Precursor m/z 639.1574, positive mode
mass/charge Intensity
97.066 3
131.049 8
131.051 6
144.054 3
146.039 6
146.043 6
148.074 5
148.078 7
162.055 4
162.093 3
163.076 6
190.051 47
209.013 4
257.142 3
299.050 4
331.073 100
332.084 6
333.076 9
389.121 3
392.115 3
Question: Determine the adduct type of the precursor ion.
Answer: [2M+Na]+
Question: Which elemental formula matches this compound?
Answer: C14H16N2O4S
Question: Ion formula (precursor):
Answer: C28H32N4NaO8S2+
Question: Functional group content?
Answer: methoxy, sulfonamide, benzene ring
Question: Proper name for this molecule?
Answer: N-(4-cyclopropyl-1,2-oxazol-3-yl)-2-(methoxymethyl)benzene-1-sulfonamide
Question: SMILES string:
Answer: c1(S(=O)(=O)Nc2nocc2C2CC2)ccccc1COC
Question: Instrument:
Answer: Bruker timsTOF Pro 2
Question: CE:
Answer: 60 eV
Question: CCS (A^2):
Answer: 242.8
